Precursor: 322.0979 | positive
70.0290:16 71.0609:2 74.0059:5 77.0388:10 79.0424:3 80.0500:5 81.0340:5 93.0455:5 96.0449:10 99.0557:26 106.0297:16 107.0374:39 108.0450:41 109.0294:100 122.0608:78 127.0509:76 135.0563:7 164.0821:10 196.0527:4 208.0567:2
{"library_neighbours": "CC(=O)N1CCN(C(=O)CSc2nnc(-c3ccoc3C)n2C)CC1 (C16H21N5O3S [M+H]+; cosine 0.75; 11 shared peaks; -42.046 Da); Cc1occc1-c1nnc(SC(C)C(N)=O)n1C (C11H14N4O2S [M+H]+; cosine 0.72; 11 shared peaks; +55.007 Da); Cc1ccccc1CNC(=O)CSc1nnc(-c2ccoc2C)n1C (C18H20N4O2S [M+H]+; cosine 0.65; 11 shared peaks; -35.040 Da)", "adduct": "[M+H]+", "formula": "C13H15N5O3S", "smiles": "Cc1occc1-c1nnc(SCC(=O)N2CCNC2=O)n1C", "instrument": "Bruker timsTOF Pro 2", "collision_energy": "60 eV", "ccs": "173.0"}
